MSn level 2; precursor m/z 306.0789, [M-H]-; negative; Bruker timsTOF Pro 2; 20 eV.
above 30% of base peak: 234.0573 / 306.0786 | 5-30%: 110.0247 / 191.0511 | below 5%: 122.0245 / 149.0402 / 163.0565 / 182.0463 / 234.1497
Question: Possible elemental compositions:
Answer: C15H14FNO5 (+1.9 ppm), C8H12ClF2N9 (-3.4 ppm), C13H11F2N5O2 (-6.2 ppm); 51 CHNOPSFCl formulas within 10 ppm
Question: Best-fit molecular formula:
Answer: C15H14FNO5
Question: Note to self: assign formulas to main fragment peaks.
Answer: 234.0573 C12H9FNO3-; 191.0511 C11H8FO2-; 110.0247 C5H4NO2-
Question: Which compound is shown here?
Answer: 3-({5-[(4-fluorophenoxy)methyl]furan-2-yl}formamido)propanoic acid
Question: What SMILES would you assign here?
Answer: O=C(O)CCNC(=O)c1ccc(COc2ccc(F)cc2)o1
